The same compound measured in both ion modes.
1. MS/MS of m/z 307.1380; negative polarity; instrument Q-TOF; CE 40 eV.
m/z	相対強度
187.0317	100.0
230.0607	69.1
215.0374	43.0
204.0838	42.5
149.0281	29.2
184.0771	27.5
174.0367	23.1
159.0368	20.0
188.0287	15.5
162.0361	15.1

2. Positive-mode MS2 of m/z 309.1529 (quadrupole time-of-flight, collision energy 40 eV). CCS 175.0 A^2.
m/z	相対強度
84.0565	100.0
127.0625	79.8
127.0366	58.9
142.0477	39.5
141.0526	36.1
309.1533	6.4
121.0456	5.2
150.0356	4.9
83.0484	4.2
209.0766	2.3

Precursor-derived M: 308.1453 from 307.1380 as [M-H]-, 308.1456 from 309.1529 as [M+H]+.
Formula: C15H18F2N4O
Fragments: from the [M+H]+ precursor, 150.0356 C8H5FNO+, 142.0477 C7H6F2N+, 127.0625 C4H7N4O+, 127.0366 C7H5F2+, 84.0565 C3H6N3+
Smiles: Cn1nncc1C(=O)NC(c1ccc(F)cc1F)C(C)(C)C
